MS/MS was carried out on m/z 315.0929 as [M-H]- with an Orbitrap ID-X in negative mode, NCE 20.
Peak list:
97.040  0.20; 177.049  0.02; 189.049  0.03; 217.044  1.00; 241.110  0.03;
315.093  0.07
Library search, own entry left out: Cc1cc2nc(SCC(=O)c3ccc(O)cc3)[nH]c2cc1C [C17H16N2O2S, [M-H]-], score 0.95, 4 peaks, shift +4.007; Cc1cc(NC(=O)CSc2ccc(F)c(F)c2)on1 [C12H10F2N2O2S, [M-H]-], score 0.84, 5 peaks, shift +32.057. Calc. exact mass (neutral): 316.0994. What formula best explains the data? C15H16N4O2S. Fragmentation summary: 217.044 C11H9N2OS-; 97.040 C4H5N2O-. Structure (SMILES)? Cc1cc(NC(=O)CSc2nc3cc(C)c(C)cc3[nH]2)no1.
